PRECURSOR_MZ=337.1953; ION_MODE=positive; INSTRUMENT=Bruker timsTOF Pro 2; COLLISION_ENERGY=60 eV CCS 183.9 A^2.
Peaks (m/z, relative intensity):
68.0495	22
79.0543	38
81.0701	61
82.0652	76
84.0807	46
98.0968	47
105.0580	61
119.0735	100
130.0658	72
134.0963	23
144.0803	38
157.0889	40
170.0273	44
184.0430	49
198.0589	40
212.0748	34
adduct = [M+H]+
formula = C18H28N2O2S
precursor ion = C18H29N2O2S+
smiles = CCS(=O)(=O)c1ccc(N2CCC3CCC(C2)N3C(C)C)cc1
